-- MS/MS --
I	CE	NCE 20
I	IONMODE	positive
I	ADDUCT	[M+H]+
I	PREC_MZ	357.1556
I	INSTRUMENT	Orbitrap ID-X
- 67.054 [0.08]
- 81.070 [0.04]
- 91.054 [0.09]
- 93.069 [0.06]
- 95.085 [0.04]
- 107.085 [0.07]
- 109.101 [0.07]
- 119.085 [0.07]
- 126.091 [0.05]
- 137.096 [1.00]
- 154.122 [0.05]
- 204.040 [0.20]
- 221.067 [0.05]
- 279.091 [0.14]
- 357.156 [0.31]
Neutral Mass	356.1485
Precursor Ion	C18H21N4O4+
Fragments	204.040 C9H6N3O3+; 137.096 C9H13O+; 91.054 C7H7+
Formula	C18H20N4O4
Rdbe	11
Groups	amide; pyridine; pyrimidine
Smiles	C12OCCC1C(NC(=O)c1cc(C)c3c(=O)[nH]c(=O)[nH]c3n1)C21CCC1
